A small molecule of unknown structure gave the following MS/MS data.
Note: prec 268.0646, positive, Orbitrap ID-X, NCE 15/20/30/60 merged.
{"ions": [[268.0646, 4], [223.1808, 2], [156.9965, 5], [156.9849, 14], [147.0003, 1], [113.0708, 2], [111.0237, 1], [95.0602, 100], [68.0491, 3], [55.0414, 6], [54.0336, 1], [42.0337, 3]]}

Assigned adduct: [M+H]+. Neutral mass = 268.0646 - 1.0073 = 267.0573 Da.
With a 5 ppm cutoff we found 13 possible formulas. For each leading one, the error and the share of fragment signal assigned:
C11H11FN3O2P +0.1 ppm, 98%
C12H11ClFN3O -0.5 ppm, 98%
C13H9N5S -2.0 ppm, 92%
C7H8F3N5O3 -2.2 ppm, 98%
C8H12F2N3O3P -4.2 ppm, 98%
Coverage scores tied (C12H11ClFN3O, C7H8F3N5O3); formula set to C12H11ClFN3O (-0.5 ppm, RDBE 8).
MS2 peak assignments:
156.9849 C7H3ClFO+, loss of C5H9N3
95.0602 C5H7N2+, loss of C7H5ClFNO
42.0337 C2H4N+, loss of C10H8ClFN2O
Cleavage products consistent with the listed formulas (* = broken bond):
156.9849 *C(=O)c1ccc(F)cc1Cl
95.0602 *Cc1ccn(C)n1
Record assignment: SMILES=Cn1ccc(CNC(=O)c2ccc(F)cc2Cl)n1; formula=C12H11ClFN3O
